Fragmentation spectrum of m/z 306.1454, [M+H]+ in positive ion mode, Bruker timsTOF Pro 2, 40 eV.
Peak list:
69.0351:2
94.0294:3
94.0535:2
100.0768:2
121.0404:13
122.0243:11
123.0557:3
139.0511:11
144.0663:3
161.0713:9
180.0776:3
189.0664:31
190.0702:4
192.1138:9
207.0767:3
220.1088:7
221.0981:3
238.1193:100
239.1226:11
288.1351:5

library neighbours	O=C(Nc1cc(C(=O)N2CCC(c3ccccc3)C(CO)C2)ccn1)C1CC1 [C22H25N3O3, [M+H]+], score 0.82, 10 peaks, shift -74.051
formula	C15H19N3O4
fragments	238.1193 C11H16N3O3+; 189.0664 C10H9N2O2+; 121.0404 C6H5N2O+
rdbe	8
smiles	O=C(Nc1cc(C(=O)N2CC(O)CC2CO)ccn1)C1CC1
name	N-{4-[(2S,4R)-4-hydroxy-2-(hydroxymethyl)pyrrolidine-1-carbonyl]pyridin-2-yl}cyclopropanecarboxamide
